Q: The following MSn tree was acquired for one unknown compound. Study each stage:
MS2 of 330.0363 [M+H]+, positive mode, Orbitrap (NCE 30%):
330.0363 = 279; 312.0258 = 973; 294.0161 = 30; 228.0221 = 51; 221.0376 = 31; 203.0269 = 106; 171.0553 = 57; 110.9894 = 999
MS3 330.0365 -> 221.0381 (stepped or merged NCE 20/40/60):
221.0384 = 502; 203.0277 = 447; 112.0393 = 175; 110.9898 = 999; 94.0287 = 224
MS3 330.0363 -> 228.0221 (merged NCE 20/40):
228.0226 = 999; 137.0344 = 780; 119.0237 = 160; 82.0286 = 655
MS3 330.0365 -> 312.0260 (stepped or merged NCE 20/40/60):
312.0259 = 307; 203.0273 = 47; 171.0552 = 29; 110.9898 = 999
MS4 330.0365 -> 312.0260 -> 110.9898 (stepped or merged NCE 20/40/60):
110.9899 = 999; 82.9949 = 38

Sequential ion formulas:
C15H12N3O2S2+ -(C4H6OS)-> C11H6N3OS+
C15H12N3O2S2+ -(H2O)-> C15H10N3OS2+ -(C10H7N3S)-> C5H3OS+
FORMULA	C15H11N3O2S2
SMILES	O=C(Nc1cccc(NC(=O)c2cccs2)n1)c1cccs1
